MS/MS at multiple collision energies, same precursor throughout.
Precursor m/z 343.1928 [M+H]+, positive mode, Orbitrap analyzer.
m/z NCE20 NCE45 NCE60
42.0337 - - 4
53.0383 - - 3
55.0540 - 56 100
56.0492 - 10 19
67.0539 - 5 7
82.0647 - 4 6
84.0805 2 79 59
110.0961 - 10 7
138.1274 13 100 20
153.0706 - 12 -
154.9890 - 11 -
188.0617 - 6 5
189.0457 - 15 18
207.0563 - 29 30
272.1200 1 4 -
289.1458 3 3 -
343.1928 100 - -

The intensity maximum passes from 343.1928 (C19H24FN4O+) at low energy to 55.0540 (C4H7+) at high energy.
1. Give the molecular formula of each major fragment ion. 189.0457 C10H6FN2O+; 138.1274 C9H16N+; 110.0961 C7H12N+; 84.0805 C5H10N+; 56.0492 C3H6N+; 55.0540 C4H7+
2. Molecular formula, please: C19H23FN4O
3. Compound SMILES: C1CN(CC2CC2)CCC1NC(=O)c1ccn(-c2ccc(F)cc2)n1
